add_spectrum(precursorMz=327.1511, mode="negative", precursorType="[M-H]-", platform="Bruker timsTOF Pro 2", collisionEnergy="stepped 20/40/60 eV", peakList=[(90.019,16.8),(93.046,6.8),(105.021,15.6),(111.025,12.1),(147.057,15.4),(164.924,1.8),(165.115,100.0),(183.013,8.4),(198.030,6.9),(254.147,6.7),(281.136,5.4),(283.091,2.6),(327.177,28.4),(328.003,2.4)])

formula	C14H24N4O3S
fragments	165.115 C8H13N4-; 93.046 C5H5N2-
smiles	CN1CCN(S(=O)(=O)CC2CCCCO2)CC1c1ncc[nH]1
